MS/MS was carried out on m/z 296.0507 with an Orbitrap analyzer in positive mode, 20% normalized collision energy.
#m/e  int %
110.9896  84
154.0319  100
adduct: [M+H]+
formula: C14H14ClNO2S
fragments: 154.0319 C7H8NOS+; 110.9896 C5H3OS+
smiles: Cc1cc(Cl)ccc1OCCNC(=O)c1cccs1
